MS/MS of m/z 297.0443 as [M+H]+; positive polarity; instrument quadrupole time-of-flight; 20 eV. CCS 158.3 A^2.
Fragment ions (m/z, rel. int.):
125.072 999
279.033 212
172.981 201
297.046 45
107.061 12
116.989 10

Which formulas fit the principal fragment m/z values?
279.033 C13H9ClFN2O2+, 172.981 C7H3ClFO2+
So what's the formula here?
C13H10ClFN2O3
Functional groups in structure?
amide; phenol; benzene ring; pyridine; aryl fluoride; aryl chloride
What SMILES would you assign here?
Cn1cccc(NC(=O)c2cc(F)cc(Cl)c2O)c1=O
